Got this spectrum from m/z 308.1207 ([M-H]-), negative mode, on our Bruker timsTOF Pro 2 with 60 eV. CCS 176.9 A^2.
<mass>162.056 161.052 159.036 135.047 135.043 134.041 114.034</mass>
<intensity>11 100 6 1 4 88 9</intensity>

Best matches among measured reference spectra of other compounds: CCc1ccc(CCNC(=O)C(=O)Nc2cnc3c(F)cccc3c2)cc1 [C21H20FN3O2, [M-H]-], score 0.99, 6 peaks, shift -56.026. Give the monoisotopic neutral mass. 309.1277. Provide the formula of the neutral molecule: C18H16FN3O. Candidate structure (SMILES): O=C(CCCc1ccccn1)Nc1cnc2c(F)cccc2c1. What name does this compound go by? N-(8-fluoroquinolin-3-yl)-4-(pyridin-2-yl)butanamide.
